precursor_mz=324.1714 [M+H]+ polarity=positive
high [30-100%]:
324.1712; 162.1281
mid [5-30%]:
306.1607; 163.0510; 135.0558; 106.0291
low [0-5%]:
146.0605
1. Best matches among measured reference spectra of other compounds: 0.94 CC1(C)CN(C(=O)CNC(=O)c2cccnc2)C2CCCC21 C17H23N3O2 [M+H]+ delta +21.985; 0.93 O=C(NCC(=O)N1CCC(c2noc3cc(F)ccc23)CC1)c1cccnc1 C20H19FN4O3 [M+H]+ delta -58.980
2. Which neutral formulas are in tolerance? C10H23FN7O2P (+2.0 ppm), C19H21N3O2 (+2.3 ppm), C17H26NO3P (-2.8 ppm), C11H25N5O4S (+4.3 ppm), C14H27FNO4P (-6.3 ppm); 28 CHNOPSFCl formulas within 10 ppm
3. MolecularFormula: C19H21N3O2
4. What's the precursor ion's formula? C19H22N3O2+
5. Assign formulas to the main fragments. 163.0510 C8H7N2O2+; 162.1281 C11H16N+; 135.0558 C7H7N2O+
6. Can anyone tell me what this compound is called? N-[2-(5-methyl-2,3,4,5-tetrahydro-1H-1-benzazepin-1-yl)-2-oxoethyl]pyridine-3-carboxamide
7. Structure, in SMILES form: c1ncccc1C(=O)NCC(=O)N1CCCC(C)c2ccccc21
8. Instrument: Bruker timsTOF Pro 2
9. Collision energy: 20 eV
10. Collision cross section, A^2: 191.0
